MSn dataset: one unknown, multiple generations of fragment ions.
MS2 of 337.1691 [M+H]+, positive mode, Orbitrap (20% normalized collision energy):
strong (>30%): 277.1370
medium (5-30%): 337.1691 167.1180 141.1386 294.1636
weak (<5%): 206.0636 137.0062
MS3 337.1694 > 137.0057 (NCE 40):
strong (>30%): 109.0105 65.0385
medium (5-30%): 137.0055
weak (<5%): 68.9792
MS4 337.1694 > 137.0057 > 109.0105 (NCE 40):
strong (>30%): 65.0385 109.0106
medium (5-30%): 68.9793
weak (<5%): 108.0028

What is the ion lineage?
C16H25N4O2S+ -(C9H20N4O)-> C7H5OS+ -(CO)-> C6H5S+
Formula: C16H24N4O2S
Smiles: C1CN(C(=O)CC(NC(N)=O)c2cccs2)CC1N1CCCC1
